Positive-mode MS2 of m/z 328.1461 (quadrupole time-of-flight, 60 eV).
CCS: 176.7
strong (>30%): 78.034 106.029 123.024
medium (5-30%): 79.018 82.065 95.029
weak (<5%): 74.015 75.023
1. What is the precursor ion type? [M+H]+
2. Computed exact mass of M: 327.1383
3. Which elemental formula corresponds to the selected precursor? C18H19FN3O2+
4. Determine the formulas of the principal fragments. 123.024 C7H4FO+; 106.029 C6H4NO+; 78.034 C5H4N+
5. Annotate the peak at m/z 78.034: C5H4N+
6. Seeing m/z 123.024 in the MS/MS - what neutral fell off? C11H15N3O
7. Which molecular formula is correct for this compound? C18H18FN3O2
8. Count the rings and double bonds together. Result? 11
9. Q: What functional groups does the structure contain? amide, tertiary amine, nitrile, benzene ring, piperidine, furan, aryl fluoride
10. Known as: N-{1-[(5-cyanofuran-2-yl)methyl]piperidin-4-yl}-2-fluorobenzamide
11. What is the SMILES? N#Cc1ccc(CN2CCC(NC(=O)c3ccccc3F)CC2)o1
